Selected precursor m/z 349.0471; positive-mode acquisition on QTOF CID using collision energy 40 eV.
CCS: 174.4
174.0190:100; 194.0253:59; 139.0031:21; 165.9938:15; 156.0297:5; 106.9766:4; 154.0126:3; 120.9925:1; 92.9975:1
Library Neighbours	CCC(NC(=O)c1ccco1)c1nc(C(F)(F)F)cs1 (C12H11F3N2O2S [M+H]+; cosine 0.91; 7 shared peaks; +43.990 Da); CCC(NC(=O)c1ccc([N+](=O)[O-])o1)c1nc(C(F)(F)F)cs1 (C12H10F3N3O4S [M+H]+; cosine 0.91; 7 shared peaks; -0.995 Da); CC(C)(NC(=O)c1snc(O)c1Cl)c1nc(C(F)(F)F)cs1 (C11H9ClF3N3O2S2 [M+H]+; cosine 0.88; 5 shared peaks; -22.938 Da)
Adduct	[M+H]+
Candidate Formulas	C13H11F3N2O4S (+1.9 ppm), C11H14ClN4O5P (+2.3 ppm), C9H10F5N4O3P (-3.6 ppm); 139 CHNOPSFCl formulas within 10 ppm
Formula	C13H11F3N2O4S
Precursor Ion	C13H12F3N2O4S+
Smiles	CCC(NC(=O)c1cc(C(=O)O)co1)c1nc(C(F)(F)F)cs1
Name	5-({1-[4-(trifluoromethyl)-1,3-thiazol-2-yl]propyl}carbamoyl)furan-3-carboxylic acid
